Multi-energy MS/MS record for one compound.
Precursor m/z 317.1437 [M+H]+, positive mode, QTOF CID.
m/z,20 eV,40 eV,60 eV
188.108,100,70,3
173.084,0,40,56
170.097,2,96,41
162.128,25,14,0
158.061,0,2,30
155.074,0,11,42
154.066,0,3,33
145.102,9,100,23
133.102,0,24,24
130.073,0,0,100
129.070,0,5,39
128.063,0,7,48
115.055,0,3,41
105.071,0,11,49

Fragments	188.108 C12H14NO+; 173.084 C6H13N4S+; 170.097 C12H12N+; 162.128 C11H16N+; 158.061 C10H8NO+; 155.074 C11H9N+; 154.066 C11H8N+; 145.102 C11H13+
Formula	C16H20N4OS
Smiles	Cc1cc(C)c2c(c1)CN(C(=O)NC(C)c1csnn1)CC2
Name	5,7-dimethyl-N-[1-(1,2,3-thiadiazol-4-yl)ethyl]-1,2,3,4-tetrahydroisoquinoline-2-carboxamide
